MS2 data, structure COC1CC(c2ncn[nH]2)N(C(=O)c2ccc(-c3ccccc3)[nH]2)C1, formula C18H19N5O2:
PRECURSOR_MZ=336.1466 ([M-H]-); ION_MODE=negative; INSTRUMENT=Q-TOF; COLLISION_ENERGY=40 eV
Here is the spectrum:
68.025:20[C2H2N3-] 93.020:30[C3HN4-] 106.041:21[C5H4N3-] 108.056:178[C5H6N3-] 118.042:57[C6H4N3-] 133.052:46[C6H5N4-] 135.068:436[C6H7N4-] 142.066:108[C10H8N-] 167.061:29[C11H7N2-] 167.094:999[C7H11N4O-] 185.071:143[C11H9N2O-]
